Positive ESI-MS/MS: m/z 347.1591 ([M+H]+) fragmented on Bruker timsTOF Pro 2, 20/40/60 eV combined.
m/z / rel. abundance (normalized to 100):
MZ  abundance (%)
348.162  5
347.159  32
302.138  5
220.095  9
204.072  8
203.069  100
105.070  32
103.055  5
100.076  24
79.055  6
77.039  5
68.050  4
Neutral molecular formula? C16H21F3N2O3. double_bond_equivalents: 6. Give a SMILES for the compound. C1(C(=O)NCc2ccc(C)cc2OCC(F)(F)F)CC(OC)CN1.
